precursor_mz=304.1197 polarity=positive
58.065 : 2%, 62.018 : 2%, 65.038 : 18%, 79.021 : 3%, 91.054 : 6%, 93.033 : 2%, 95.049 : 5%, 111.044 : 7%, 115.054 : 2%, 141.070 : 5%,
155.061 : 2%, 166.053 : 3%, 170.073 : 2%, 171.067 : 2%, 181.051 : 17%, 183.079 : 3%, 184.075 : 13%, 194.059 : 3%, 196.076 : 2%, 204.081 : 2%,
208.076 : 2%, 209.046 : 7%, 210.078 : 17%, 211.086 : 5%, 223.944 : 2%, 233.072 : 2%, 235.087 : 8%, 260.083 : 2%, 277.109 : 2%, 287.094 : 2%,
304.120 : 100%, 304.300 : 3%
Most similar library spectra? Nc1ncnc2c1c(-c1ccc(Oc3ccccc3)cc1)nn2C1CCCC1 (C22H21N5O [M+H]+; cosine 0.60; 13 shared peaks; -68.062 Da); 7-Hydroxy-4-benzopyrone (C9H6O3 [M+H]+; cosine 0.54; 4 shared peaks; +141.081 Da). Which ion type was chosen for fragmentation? [M+H]+. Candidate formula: C17H13N5O. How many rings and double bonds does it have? 14. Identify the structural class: Benzene and substituted derivatives / Diphenylethers. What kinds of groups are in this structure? benzene ring, pyrazole, pyrimidine. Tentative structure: Nc1ncnc2n[nH]c(-c3ccc(Oc4ccccc4)cc3)c12. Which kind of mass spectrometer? Orbitrap ID-X. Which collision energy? merged NCE 20/60.
